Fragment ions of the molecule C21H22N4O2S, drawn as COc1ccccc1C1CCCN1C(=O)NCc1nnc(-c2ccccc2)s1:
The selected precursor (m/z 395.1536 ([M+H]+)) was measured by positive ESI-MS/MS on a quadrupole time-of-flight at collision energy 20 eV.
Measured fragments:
mz,intensity
70.0655,2
121.0651,4
135.0445,2
161.0966,7
175.0327,9
178.1233,67
192.0597,100
194.0557,5
204.1024,58
218.0389,16
395.1541,22
Ion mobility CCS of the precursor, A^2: 196.8
